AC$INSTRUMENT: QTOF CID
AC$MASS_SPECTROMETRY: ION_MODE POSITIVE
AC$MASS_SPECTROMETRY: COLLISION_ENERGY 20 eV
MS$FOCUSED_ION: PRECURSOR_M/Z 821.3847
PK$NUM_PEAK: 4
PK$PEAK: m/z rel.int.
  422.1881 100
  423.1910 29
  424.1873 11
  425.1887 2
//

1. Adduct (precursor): [2M+Na]+
2. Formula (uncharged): C22H29N3O2S
